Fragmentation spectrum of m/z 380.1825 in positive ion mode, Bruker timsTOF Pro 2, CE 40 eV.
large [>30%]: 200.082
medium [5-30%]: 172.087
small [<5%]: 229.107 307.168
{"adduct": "[M+H]+", "formula": "C19H21N7O2", "smiles": "CCc1nc(-c2ccc(C(=O)N3CCc4c(cnn4C)C3C(N)=O)cc2)n[nH]1", "name": "5-[4-(5-ethyl-1H-1,2,4-triazol-3-yl)benzoyl]-1-methyl-1H,4H,5H,6H,7H-pyrazolo[4,3-c]pyridine-4-carboxamide"}
